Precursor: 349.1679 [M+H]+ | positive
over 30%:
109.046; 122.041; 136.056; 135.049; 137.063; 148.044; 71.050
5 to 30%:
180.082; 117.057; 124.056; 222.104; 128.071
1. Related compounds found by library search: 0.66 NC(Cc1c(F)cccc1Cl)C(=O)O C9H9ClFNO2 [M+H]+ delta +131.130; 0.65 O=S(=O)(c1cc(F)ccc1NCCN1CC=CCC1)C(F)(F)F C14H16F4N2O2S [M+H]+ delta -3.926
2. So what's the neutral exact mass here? 348.1598
3. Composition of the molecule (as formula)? C17H21FN4O3
4. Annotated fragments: 148.044 C8H5FN2+, 136.056 C8H7FN+, 135.049 C8H6FN+, 122.041 C7H5FN+, 109.046 C7H6F+
5. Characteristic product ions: 109.046 = fluorobenzyl
6. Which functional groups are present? primary amine; aniline nitrogen; benzene ring; morpholine; aryl fluoride
7. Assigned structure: NCC1CCOC1c1nc(-c2ccc(N3CCOCC3)c(F)c2)no1
8. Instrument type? Bruker timsTOF Pro 2
9. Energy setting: 60 eV
10. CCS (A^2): 193.4
